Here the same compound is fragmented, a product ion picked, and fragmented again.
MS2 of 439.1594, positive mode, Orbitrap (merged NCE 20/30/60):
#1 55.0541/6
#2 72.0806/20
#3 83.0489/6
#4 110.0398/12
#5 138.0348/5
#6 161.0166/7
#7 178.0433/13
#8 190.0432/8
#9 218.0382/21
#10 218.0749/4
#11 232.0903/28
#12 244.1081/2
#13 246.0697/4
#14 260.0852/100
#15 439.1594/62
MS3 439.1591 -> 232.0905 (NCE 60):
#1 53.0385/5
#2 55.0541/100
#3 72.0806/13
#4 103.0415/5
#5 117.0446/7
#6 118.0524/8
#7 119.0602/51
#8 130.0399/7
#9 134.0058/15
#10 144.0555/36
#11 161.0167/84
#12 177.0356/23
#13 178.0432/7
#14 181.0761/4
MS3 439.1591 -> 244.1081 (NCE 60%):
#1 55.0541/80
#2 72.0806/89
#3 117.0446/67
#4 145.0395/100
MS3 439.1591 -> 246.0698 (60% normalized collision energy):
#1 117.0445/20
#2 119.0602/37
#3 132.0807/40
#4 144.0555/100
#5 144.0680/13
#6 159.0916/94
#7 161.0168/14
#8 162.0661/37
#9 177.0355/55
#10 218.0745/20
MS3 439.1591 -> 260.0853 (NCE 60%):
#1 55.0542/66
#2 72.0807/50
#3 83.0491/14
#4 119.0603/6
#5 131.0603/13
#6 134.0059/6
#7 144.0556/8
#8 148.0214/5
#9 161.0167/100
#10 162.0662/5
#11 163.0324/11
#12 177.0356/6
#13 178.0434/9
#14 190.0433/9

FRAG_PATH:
C23H24FN4O2S+ -(C11H10FNO2)-> C12H14N3S+
C23H24FN4O2S+ -(C11H12FNO)-> C12H12N3OS+
C23H24FN4O2S+ -(C10H10FNO)-> C13H14N3OS+
Q: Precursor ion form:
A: [M+H]+
Q: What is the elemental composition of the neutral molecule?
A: C23H23FN4O2S
Q: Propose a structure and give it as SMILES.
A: CCC(SC1=Nc2ccccc2C2=NC(C(C)C)C(=O)N12)C(=O)Nc1ccc(F)cc1
